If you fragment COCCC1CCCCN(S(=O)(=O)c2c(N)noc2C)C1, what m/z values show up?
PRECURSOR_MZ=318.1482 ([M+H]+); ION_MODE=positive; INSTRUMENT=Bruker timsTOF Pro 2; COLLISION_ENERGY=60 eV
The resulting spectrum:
strong (>30%): 82.0657 [C5H8N+] 110.0971 [C7H12N+] 96.0814 [C6H10N+]
medium (5-30%): 124.1125 [C8H14N+] 161.0025 [C4H5N2O3S+] 98.0969 [C6H12N+] 79.0547 [C6H7+] 81.0705 [C6H9+] 80.0499 [C5H6N+] 91.0545 [C7H7+] 93.0709 [C7H9+] 77.0391 [C6H5+] 98.0475 [C4H6N2O+] 84.0811 [C5H10N+] 126.1284 [C8H16N+] 94.0654 [C6H8N+] 95.0732 [C6H9N+]
weak (<5%): 109.1016 [C8H13+] 142.1229 [C8H16NO+] 67.0422 [C4H5N+]
CCS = 164.5
